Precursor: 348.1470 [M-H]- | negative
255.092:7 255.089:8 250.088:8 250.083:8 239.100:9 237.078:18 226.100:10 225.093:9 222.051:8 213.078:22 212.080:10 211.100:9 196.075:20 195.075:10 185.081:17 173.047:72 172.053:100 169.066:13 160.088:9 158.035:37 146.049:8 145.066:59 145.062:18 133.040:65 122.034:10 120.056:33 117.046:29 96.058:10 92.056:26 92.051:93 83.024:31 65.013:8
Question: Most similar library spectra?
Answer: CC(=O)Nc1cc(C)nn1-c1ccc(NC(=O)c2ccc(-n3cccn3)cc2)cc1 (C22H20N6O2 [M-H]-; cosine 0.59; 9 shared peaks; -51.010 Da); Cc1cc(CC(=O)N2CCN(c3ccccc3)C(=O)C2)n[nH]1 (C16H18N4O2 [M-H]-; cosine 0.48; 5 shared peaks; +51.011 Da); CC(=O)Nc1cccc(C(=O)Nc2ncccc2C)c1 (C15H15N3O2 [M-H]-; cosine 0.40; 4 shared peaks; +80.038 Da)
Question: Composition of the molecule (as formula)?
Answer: C19H19N5O2
Question: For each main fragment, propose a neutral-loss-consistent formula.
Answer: 237.078 C13H9N4O-, 213.078 C11H9N4O-, 196.075 C13H10NO-, 185.081 C10H9N4-, 133.040 C7H5N2O-, 120.056 C6H6N3-, 117.046 C7H5N2-, 92.051 C6H6N-
Question: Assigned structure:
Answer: CC(=O)Nc1cc(C)nn1-c1ccc(NC(=O)c2cccnc2C)cc1
Question: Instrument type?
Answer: Bruker timsTOF Pro 2
Question: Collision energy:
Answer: 60 eV
Question: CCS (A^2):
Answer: 194.1
